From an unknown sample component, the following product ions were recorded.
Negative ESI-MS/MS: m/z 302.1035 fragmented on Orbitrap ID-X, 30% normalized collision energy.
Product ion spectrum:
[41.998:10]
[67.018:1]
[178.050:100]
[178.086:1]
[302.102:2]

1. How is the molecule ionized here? [M-H]-
2. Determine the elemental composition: C16H17NO5
3. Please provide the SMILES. COC(=O)c1ccc(C(=O)NCCC(O)c2ccco2)cc1
